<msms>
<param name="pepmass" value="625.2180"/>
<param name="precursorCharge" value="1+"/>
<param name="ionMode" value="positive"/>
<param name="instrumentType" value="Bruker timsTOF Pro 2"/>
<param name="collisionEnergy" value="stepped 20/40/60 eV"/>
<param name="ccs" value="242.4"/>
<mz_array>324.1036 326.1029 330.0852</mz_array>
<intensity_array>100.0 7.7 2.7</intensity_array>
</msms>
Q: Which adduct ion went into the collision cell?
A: [2M+Na]+
Q: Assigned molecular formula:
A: C17H19NO2S
Q: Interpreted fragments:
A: 324.1036 C17H19NNaO2S+
